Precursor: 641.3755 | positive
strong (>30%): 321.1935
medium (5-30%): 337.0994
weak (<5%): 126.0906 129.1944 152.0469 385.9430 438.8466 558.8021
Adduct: [2M+H]+. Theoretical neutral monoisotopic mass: 320.1848. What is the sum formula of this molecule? C16H24N4O3. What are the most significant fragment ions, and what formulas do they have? 321.1935 C16H25N4O3+, 126.0906 C7H12NO+. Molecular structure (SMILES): CNC(=O)C12CCOCC1CN(C(=O)CCc1cncn1C)C2. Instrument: Bruker timsTOF Pro 2. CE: 60 eV. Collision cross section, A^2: 241.4.
